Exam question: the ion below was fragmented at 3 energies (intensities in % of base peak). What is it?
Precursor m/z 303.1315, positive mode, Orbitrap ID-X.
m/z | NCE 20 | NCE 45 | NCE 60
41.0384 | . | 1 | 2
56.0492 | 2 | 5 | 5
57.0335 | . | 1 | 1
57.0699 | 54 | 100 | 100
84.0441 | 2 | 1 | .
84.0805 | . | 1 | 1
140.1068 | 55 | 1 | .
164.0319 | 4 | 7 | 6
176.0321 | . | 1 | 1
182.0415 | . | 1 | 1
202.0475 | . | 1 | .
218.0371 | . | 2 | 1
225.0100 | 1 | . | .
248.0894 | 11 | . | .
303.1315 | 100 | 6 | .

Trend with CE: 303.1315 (C14H18F3N2O2+) dominant early, 57.0699 (C4H9+) dominant late.
Precursor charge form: [M+H]+
Annotate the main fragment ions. 140.1068 C8H14NO+, 57.0699 C4H9+
Which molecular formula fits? C14H17F3N2O2
Best-matching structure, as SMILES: CC(C)(C)C(=O)N1CC(Oc2ccnc(C(F)(F)F)c2)C1
